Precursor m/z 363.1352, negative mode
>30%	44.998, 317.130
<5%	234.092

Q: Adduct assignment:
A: [M+HCOO]-
Q: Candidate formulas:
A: C11H20FN6O2P (+0.2 ppm), C12H20ClFN6O (-0.4 ppm), C20H18N2O2 (+0.5 ppm), C10H24F2N4OS2 (+3.3 ppm), C15H18F4N2O (+4.6 ppm); 22 CHNOPSFCl formulas within 5 ppm
Q: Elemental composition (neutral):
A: C20H18N2O2
Q: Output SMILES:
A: COc1cccc(-c2cc(C(=O)NC3CC3)c3ccccc3n2)c1
Q: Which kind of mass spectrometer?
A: Orbitrap ID-X
Q: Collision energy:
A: NCE 15
